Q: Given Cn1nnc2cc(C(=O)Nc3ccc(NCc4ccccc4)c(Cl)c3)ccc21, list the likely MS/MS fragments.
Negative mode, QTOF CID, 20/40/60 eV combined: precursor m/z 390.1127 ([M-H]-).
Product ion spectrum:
| m/z | rel. int. | ion |
|---|---|---|
| 167.002 | 23 | C7H4ClN2O- |
| 256.028 | 6 | C13H7ClN3O- |
| 271.053 | 37 |  |
| 299.059 | 100 |  |
| 390.114 | 77 | C21H17ClN5O- |
Ion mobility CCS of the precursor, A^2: 206.6
